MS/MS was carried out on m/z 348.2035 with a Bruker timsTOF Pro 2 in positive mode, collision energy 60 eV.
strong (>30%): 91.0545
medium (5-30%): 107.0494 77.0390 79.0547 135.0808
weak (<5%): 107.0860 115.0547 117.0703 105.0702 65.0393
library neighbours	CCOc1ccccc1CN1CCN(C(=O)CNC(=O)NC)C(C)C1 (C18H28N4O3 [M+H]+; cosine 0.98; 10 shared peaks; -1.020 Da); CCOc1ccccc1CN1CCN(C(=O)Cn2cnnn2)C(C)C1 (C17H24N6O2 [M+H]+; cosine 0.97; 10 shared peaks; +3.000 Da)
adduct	[M+H]+
formula	C17H25N5O3
fragments	135.0808 C9H11O+; 107.0494 C7H7O+; 91.0545 C7H7+; 79.0547 C6H7+; 77.0390 C6H5+
smiles	CCOc1ccccc1Cn1nnnc1N1CCC(CO)(OC)CC1
